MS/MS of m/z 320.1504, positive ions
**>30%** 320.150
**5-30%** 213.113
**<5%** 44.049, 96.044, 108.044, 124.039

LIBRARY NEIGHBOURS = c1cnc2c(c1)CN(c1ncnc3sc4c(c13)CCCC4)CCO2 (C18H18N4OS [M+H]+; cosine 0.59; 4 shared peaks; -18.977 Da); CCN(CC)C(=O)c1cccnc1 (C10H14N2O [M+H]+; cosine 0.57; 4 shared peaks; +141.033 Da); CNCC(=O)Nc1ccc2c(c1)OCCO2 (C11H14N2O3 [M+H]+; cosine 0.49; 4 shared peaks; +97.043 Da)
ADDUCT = [M+H]+
NEUTRAL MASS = 319.1433
CANDIDATE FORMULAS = C18H17N5O (-0.6 ppm), C12H22ClF4N3 (-2.2 ppm), C15H18FN5O2 (-4.2 ppm), C15H23F2NO2S (+4.3 ppm); 17 CHNOPSFCl formulas within 5 ppm
FORMULA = C18H17N5O
SMILES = N#Cc1ccc(N2CC3CN(C(=O)c4ccccn4)CC3C2)nc1
INSTRUMENT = Orbitrap ID-X
COLLISION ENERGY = 20% (normalized)
